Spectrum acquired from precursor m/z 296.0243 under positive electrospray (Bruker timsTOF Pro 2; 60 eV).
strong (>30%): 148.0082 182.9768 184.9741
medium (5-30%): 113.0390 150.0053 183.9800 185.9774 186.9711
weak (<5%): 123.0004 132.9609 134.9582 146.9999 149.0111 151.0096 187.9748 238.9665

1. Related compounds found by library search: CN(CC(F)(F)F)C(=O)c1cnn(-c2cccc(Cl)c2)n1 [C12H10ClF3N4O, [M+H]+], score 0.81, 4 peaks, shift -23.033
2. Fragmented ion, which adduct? [M+H]+
3. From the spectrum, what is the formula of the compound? C14H11Cl2NO2
4. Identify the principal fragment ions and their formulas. 182.9768 C9H5Cl2+; 148.0082 C9H5Cl+; 146.9999 C9H4Cl+
5. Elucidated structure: O=C(c1ccc(-c2cccc(Cl)c2Cl)o1)N1CCC1
